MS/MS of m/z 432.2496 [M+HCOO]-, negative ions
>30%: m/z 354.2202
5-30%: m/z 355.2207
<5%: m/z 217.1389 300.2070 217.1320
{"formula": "C22H33N3O3", "precursor_ion": "C23H34N3O5-", "smiles": "COCCC(=O)N1CCC(NC(=O)C2CCN(Cc3ccccc3)CC2)CC1", "instrument": "Bruker timsTOF Pro 2", "collision_energy": "40 eV", "ccs": "221.0"}
